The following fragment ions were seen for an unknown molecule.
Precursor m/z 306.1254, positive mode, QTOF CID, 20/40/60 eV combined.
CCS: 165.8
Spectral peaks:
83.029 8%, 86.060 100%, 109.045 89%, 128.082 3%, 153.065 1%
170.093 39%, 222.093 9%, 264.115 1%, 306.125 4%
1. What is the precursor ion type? [M+H]+
2. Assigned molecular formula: C15H16FN3O3
3. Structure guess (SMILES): Cc1nc(C2COCCN2C(=O)Cc2ccccc2F)no1
